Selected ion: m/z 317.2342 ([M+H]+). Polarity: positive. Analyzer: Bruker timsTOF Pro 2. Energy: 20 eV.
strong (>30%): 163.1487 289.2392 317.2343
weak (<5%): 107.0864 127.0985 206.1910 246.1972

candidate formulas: C18H28N4O (+1.9 ppm), C8H26F2N10O (+3.2 ppm), C18H36S2 (+3.4 ppm), C11H25FN10 (+6.8 ppm); 10 CHNOPSFCl formulas within 10 ppm
formula: C18H28N4O
fragments: 289.2392 C17H29N4+, 163.1487 C12H19+
neutral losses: CO (carbon monoxide) to 289.2392
groups: amide
smiles: CN(Cc1nncn1C)C(=O)C12CC3CC(C)(CC(C)(C3)C1)C2
